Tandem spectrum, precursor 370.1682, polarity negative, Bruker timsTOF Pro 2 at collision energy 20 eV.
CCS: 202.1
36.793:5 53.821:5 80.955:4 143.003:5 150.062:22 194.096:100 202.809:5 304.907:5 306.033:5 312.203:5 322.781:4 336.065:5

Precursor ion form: [M-H]-. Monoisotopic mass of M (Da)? 371.1758. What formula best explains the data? C19H22FN5O2. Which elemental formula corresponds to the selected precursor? C19H21FN5O2-. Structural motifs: amide; benzene ring; imidazole; pyrazole; aryl fluoride. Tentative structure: CC1Cc2c(C(=O)NCCc3nc4c(F)cccc4n3C)n[nH]c2C(C)O1.
